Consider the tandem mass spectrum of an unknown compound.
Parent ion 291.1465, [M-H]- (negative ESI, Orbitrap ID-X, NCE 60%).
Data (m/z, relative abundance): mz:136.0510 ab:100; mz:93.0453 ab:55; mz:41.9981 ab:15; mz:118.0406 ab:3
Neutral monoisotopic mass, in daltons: 292.1535
Precursor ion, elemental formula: C14H19N4O3-
Main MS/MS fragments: 136.0510 C6H6N3O-; 93.0453 C5H5N2-; 41.9981 CNO-
Assign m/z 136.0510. C6H6N3O-
How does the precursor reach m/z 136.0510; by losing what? C8H13NO2
Notable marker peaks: 41.9981 = cyanate
Identify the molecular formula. C14H20N4O3
Sum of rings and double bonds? 7
Groups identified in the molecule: amide; urea; pyridine
Canonical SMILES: CC1(C)CC(NC(=O)Nc2ccc(C(N)=O)nc2)CCO1
